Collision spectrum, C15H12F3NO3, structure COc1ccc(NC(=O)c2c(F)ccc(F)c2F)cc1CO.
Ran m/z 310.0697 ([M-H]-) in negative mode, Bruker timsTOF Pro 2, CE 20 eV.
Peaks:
111.0046:0.12 C6HF2-|118.0302:0.23 C7H4NO-|131.0118:1.00 C6H2F3-|148.0405:0.35 C8H6NO2-
